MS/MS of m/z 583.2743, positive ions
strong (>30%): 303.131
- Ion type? [2M+Na]+
- What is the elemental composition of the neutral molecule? C14H20N2O4
- Calc. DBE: 6
- Instrument: Bruker timsTOF Pro 2
- Which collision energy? 40 eV
- CCS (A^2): 242.9
